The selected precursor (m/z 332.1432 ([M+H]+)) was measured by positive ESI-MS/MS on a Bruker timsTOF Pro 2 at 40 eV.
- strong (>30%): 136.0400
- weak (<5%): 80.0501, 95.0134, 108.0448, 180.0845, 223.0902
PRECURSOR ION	C17H22N3O2S+
FORMULA	C17H21N3O2S
RDBE	9
GROUPS	amide; pyridine; piperidine; thiazole
SMILES	CCc1csc(C2CCCN(C(=O)c3ccc(=O)n(C)c3)C2)n1
